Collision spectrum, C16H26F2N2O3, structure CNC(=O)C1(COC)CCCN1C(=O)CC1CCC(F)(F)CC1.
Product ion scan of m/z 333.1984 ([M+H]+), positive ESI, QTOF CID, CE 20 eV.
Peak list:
strong (>30%): 114.0920 274.1618 301.1734 302.1604
medium (5-30%): 173.1292 333.1991
Ion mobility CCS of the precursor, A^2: 178.6
